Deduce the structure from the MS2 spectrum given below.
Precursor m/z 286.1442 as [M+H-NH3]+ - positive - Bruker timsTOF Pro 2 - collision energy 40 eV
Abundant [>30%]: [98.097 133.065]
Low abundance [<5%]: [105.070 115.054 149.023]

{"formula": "C17H22N2O3", "smiles": "CC1CCN(C(=O)Cc2ccc3c(c2)CCO3)C(C(N)=O)C1"}
